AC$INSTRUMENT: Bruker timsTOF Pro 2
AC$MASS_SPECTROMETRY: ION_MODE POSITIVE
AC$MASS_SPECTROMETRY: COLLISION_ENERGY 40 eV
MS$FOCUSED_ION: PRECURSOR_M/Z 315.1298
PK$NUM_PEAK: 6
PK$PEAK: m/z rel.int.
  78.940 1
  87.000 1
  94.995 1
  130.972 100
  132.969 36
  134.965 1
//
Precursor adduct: [M+H]+. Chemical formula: C15H23ClN2OS. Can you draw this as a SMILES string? CCCCC(=O)NC1CCN(Cc2ccc(Cl)s2)CC1. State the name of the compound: N-{1-[(5-chlorothiophen-2-yl)methyl]piperidin-4-yl}pentanamide.
